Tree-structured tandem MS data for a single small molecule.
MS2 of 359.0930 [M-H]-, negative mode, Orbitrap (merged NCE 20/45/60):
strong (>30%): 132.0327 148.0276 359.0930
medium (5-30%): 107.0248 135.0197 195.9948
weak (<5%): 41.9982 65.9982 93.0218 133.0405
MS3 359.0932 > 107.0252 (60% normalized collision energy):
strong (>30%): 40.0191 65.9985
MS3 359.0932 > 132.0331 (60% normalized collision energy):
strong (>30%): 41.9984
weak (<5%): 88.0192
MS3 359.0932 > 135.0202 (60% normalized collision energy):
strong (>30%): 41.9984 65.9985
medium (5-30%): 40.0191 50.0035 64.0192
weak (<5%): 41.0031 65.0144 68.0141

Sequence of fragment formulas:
C15H15N6O3S- -(C8H11N4O2S)-> C7H4N2O-
Question: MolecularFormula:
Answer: C15H16N6O3S
Question: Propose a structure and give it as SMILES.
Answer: O=c1[nH]c2ccc(S(=O)(=O)N3CCN(c4cccnn4)CC3)cc2[nH]1
